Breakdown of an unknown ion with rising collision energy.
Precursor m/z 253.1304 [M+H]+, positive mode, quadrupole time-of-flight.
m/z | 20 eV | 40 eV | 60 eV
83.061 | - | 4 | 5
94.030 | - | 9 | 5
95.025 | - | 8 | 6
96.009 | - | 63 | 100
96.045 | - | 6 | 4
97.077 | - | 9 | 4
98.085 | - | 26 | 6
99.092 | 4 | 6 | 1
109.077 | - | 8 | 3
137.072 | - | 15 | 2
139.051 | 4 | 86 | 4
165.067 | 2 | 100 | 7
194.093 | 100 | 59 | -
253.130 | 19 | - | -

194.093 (C9H12N3O2+) dominates at low energy and 96.009 (C4H2NO2+) at high energy.
Determine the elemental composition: C11H16N4O3
Elucidated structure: CNC(=O)CN1CCN(C(=O)c2ccon2)CC1
